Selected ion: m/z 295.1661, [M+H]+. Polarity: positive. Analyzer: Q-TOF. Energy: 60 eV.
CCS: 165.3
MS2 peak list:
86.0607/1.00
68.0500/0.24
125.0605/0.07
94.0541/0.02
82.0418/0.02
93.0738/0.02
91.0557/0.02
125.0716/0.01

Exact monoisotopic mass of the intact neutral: 294.1580. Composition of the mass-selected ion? C15H23N2O4+. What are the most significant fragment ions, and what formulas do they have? 125.0605 C7H9O2+, 86.0607 C4H8NO+, 68.0500 C4H6N+. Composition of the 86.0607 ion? C4H8NO+. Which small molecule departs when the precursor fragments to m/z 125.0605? C8H14N2O2. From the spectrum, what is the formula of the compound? C15H22N2O4. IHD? 6. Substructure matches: amide; alcohol; methoxy; secondary amine; benzene ring; pyrrolidine. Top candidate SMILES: COc1cccc(OC(C)CNC(=O)C2CC(O)CN2)c1.
